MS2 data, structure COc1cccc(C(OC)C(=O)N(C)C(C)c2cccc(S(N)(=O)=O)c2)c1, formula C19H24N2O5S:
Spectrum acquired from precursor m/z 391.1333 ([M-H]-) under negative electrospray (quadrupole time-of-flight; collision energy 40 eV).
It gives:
93.035 4
107.050 11
118.066 9
121.029 5
150.055 4
164.071 9
169.032 6
175.087 4
178.051 17
182.028 100
183.036 97
192.066 13
196.044 5
197.042 47
211.054 11
239.050 11
282.114 9
360.091 13
361.089 5
391.134 9
Ion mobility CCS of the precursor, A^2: 191.9
